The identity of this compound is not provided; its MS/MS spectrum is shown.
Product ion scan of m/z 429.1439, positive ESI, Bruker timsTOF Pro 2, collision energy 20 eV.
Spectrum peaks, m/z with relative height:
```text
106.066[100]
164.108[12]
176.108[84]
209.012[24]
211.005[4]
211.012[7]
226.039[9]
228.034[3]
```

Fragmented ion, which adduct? [M+H]+. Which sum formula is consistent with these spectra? C20H21ClN6O3. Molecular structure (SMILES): c1nnnn1-c1cc(OC)c(C(=O)NCc2ccc(NC(=O)C(C)C)cc2)cc1Cl.
